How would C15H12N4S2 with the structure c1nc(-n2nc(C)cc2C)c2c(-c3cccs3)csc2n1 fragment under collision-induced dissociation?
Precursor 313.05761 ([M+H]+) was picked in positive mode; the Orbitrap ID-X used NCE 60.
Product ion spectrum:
dominant:
216.98897 [C10H5N2S2+] / 97.07584 [C5H9N2+] / 146.00574 / 173.01680
intermediate:
189.97789 / 56.04935 / 272.03122 / 269.02039 / 270.02774 / 313.05753 [C15H13N4S2+] / 184.00890 / 42.03378 / 70.06493
minor:
126.96685 / 80.04926 [C5H6N+] / 245.02014 / 191.99352 / 239.05133
